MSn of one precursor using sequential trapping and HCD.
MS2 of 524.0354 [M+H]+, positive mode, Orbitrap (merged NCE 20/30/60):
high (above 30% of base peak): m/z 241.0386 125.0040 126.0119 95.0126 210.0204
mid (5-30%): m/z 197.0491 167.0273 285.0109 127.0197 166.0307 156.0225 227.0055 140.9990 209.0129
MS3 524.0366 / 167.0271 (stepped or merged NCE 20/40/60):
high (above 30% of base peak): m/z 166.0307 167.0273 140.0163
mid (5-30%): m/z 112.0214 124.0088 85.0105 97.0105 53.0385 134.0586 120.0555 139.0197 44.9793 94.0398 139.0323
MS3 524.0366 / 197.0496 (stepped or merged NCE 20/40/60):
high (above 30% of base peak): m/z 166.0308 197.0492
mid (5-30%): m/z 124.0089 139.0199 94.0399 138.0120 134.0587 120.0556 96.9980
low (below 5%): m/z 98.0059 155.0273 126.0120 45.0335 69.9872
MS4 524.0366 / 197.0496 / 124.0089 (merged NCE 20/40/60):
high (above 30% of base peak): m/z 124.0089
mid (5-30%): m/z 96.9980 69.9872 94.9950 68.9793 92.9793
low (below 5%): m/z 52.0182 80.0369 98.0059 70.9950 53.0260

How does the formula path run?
C19H18N5O7S3+, minus C12H11N3O6S2 gives C7H7N2OS+
C19H18N5O7S3+, minus C12H9NO6S2 gives C7H9N4OS+, minus C2H5N2O gives C5H4N2S+
{"formula": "C19H17N5O7S3", "class": "Lactams / Beta lactams", "name": "Ceftiofur", "smiles": "CON=C(C(=O)NC1C(=O)N2C(C(=O)O)=C(CSC(=O)c3ccco3)CSC12)c1csc(N)n1"}
